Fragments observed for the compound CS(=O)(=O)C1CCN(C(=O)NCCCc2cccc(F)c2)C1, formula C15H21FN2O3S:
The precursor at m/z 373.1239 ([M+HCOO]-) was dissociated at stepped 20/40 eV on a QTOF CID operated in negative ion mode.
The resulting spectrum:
(78.9854 999) "CH3O2S-" | (148.0384 48) | (195.0935 274) "C10H12FN2O-" |
(327.1194 386) "C15H20FN2O3S-"
